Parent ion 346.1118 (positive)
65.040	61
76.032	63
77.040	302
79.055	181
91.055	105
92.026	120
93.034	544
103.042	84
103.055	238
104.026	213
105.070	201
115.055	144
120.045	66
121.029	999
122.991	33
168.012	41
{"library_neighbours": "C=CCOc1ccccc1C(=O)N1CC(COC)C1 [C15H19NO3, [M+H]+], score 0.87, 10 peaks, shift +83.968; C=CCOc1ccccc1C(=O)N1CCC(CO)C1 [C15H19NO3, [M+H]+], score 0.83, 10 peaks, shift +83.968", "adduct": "[M+H]+", "candidate_formulas": "C18H19NO4S (+3.0 ppm), C11H22ClFN3O4P (+7.2 ppm), C10H18ClF2N5O4 (+8.7 ppm); 75 CHNOPSFCl formulas within 10 ppm", "formula": "C18H19NO4S", "smiles": "CCS(=O)(=O)c1ccc(C(=O)NC2(c3ccccc3)COC2)cc1", "instrument": "Bruker timsTOF Pro 2", "collision_energy": "60 eV", "ccs": "186.4"}
